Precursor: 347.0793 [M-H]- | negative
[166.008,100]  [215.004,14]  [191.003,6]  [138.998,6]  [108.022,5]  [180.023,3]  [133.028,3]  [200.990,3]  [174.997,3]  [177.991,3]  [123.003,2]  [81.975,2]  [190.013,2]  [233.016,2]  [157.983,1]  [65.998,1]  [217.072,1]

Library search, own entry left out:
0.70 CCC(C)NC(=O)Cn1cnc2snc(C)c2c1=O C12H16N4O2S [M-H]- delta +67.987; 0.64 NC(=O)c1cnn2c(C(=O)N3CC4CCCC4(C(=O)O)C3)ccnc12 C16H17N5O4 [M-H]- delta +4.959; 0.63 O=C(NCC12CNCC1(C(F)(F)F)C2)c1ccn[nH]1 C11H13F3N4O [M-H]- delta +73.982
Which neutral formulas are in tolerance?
C13H15F3N4O2S (-0.6 ppm), C12H26Cl2N2OS2 (+0.6 ppm), C10H23Cl2N4O3P (-5.5 ppm), C15H16N4O4S (-7.6 ppm), C17H15F2N2O2P (+7.6 ppm); 106 CHNOPSFCl formulas within 10 ppm
From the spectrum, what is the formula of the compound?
C13H15F3N4O2S
Annotate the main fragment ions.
215.004 C9H3N4OS-; 191.003 C7H3N4OS-; 180.023 C7H6N3OS-; 166.008 C6H4N3OS-
Unsaturation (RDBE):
7
Molecular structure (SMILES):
O=c1c2c(C)nsc2ncn1CC(=O)N(CC(F)(F)F)C(C)C
Instrument:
Bruker timsTOF Pro 2
Which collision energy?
60 eV
CCS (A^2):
184.0
